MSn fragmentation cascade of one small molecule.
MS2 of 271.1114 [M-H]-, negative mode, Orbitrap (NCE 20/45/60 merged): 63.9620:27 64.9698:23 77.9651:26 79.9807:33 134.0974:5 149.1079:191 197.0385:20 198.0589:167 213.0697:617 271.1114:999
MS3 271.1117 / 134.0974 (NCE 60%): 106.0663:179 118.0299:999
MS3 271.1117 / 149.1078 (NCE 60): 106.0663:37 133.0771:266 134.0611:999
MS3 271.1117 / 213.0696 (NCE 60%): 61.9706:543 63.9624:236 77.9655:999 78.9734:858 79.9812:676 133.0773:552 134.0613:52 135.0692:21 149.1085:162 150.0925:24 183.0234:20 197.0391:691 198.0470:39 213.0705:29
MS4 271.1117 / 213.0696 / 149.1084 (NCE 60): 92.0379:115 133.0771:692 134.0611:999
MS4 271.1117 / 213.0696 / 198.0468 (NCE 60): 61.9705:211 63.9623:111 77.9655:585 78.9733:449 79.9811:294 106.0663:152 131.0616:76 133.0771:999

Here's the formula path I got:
C12H19N2O3S-, minus C3H7NO3S gives C9H12N-
C12H19N2O3S-, minus C3H6O gives C9H13N2O2S-, minus CH3 gives C8H10N2O2S-
What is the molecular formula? C12H20N2O3S
Can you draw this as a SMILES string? CC(O)CNS(=O)(=O)c1ccc(C(C)(C)C)nc1
